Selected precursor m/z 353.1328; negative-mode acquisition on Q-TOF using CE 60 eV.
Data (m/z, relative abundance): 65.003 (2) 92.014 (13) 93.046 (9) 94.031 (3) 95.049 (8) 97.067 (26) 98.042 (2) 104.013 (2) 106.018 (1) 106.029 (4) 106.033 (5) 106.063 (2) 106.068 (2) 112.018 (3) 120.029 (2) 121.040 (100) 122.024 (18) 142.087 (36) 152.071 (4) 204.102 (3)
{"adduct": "[M+HCOO]-", "neutral_mass": "308.1348", "precursor_ion": "C14H20F3N2O5-", "fragments": "142.087 C7H12NO2-, 122.024 C6H4NO2-, 121.040 C6H5N2O-, 97.067 C6H9O-, 92.014 C5H2NO-", "formula": "C13H19F3N2O3", "smiles": "NC(=O)C1CN(C(=O)C2(O)CCCCC2)CC1C(F)(F)F"}
